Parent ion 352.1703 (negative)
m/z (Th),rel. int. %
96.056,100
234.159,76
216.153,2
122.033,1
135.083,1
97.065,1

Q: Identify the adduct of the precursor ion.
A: [M-H]-
Q: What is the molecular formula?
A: C17H27N3O3S
Q: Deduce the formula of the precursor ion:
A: C17H26N3O3S-
Q: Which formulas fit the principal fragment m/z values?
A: 234.159 C13H20N3O-; 96.056 C4H6N3-
Q: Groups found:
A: amide; sulfone; pyrazole
Q: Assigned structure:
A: Cc1cc(NC(=O)CCC2CCCCC2)n(C2CCS(=O)(=O)C2)n1
Q: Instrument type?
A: Bruker timsTOF Pro 2
Q: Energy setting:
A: 40 eV
Q: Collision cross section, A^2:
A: 199.9
